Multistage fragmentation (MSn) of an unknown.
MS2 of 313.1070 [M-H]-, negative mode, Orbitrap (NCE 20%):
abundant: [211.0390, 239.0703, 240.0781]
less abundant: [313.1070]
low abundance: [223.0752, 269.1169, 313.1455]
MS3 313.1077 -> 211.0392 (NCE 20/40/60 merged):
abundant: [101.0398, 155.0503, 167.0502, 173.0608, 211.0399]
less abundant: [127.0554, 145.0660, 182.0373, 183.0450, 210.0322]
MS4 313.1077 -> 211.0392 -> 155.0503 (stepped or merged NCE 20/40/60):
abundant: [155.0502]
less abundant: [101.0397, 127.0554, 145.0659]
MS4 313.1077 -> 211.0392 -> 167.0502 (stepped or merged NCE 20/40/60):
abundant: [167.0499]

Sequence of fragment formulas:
C18H17O5- -(C5H10O2)-> C13H7O3- -(C2O2)-> C11H7O-
C18H17O5- -(C5H10O2)-> C13H7O3- -(CO2)-> C12H7O-
Assigned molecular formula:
C18H18O5
Tentative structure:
CCOc1ccc(C(=O)c2ccccc2C(=O)O)cc1OCC
Identity:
2-(3,4-diethoxybenzoyl)benzoic Acid
